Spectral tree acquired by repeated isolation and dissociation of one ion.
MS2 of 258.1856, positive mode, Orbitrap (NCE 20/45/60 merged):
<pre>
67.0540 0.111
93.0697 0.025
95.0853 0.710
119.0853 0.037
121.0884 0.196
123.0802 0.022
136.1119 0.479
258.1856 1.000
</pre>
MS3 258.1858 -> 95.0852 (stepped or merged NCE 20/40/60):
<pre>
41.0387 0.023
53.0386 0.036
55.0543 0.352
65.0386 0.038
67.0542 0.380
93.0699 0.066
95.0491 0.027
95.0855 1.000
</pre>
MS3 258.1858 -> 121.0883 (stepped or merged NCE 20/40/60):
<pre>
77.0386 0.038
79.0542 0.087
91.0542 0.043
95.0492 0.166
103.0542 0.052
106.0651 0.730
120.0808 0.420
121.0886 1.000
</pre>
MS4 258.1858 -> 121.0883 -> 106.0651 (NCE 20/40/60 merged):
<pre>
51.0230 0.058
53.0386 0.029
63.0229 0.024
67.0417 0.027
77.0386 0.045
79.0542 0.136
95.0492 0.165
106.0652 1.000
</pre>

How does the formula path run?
C17H24NO+ -(C10H13NO)-> C7H11+
C17H24NO+ -(C9H13O)-> C8H11N+ -(CH3)-> C7H8N+
Give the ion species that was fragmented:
[M+H]+
Composition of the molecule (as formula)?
C17H23NO
Compound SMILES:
Cc1cc(C)c(NC(=O)C2CC3CCC2C3)c(C)c1
